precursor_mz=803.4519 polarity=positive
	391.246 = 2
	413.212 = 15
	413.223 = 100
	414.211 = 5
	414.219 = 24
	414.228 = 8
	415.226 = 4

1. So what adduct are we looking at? [2M+Na]+
2. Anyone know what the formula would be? C25H30N2O2
3. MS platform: Bruker timsTOF Pro 2
4. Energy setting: 20 eV
5. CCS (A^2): 284.6
